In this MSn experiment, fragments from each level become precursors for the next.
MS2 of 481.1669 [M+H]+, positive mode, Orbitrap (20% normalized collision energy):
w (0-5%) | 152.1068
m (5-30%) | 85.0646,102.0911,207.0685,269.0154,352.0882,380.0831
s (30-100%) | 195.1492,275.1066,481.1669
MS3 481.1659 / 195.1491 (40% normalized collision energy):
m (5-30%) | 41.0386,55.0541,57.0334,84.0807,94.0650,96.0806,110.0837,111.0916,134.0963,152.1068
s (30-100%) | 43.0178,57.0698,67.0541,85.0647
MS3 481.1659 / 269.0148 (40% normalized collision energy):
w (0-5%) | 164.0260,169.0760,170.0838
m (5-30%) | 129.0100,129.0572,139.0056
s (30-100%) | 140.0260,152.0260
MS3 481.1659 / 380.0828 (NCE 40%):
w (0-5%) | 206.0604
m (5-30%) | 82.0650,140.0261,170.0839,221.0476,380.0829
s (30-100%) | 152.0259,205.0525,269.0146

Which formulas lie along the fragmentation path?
C22H30ClN4O4S+, minus C11H11ClN2O3S gives C11H19N2O+
C22H30ClN4O4S+, minus C11H20N2O2 gives C11H10ClN2O2S+
C22H30ClN4O4S+, minus C5H11NO gives C17H19ClN3O3S+
Which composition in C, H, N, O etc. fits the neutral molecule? C22H29ClN4O4S
Compound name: 1-{[1-(4-CHLOROPHENYL)-3,5-DIMETHYL-1H-PYRAZOL-4-YL]SULFONYL}-N-[(OXOLAN-2-YL)METHYL]PIPERIDINE-4-CARBOXAMIDE
Candidate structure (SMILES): C1CN(S(=O)(=O)c2c(C)nn(-c3ccc(Cl)cc3)c2C)CCC1C(=O)NCC1CCCO1
